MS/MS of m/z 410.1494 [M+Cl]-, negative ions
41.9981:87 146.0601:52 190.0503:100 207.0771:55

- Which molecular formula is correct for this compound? C19H25N3O5
- Deduce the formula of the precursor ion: C19H25ClN3O5-
- Contained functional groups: amide, lactam, methoxy, benzene ring
- In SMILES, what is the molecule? COc1cccc(C(=O)NCC(=O)NC2CCC(=O)NC2C2CCCO2)c1
- MS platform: Orbitrap ID-X
- Which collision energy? NCE 60
